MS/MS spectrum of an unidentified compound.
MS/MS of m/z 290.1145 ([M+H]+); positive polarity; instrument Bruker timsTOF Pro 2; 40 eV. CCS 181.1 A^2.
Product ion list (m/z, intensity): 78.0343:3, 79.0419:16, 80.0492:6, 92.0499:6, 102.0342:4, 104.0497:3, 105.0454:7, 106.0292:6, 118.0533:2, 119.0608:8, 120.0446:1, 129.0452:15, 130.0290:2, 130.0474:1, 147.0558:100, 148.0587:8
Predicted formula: C14H15N3O4. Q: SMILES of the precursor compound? CC(C)C(NC(=O)c1cc(-c2cccnc2)on1)C(=O)O. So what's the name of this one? 3-methyl-2-{[5-(pyridin-3-yl)-1,2-oxazol-3-yl]formamido}butanoic acid.
